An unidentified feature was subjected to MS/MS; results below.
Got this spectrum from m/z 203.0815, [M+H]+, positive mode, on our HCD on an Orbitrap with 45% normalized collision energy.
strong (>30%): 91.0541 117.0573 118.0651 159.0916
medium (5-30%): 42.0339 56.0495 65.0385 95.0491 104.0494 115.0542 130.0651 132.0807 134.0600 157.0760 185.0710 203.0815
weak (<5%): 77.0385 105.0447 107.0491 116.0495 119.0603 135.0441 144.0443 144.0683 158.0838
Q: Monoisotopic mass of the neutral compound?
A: 202.0742
Q: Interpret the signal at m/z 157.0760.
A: C10H9N2+
Q: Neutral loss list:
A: CO2 (carbon dioxide) to 159.0916, CH2O2 (formic acid (or H2O + CO)) to 157.0760
Q: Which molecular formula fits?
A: C11H10N2O2
Q: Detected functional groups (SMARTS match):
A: carboxylic acid, benzene ring, pyrazole
Q: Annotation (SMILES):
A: Cc1ccn(-c2ccc(C(=O)O)cc2)n1
